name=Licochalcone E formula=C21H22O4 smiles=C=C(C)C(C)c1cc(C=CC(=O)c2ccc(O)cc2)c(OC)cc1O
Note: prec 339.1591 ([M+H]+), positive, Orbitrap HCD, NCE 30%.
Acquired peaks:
<pre>
121.028 = 999 (C7H5O2+)
339.159 = 207 (C21H23O4+)
297.149 = 196 (C19H21O3+)
245.117 = 94 (C15H17O3+)
271.097 = 34 (C16H15O4+)
229.086 = 34 (C14H13O3+)
191.106 = 22 (C12H15O2+)
219.102 = 21
</pre>
